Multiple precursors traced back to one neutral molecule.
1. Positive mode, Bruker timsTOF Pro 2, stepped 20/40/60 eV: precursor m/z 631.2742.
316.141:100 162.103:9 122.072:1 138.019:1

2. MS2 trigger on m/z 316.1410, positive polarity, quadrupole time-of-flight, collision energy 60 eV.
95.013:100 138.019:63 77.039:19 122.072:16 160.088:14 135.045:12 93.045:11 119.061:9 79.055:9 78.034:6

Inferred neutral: 315.1335 from 631.2742 as [2M+H]+, 315.1337 from 316.1410 as [M+H]+
- Give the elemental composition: C15H17N5O3
- Which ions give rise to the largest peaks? from the [2M+H]+ precursor, 316.141 C15H18N5O3+, 162.103 C9H12N3+
- Elucidated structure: NC(=O)c1ccc(C(=O)NCc2nnc(C3CC3)n2C2CC2)o1
- Annotated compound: N2-[(4,5-dicyclopropyl-4H-1,2,4-triazol-3-yl)methyl]furan-2,5-dicarboxamide
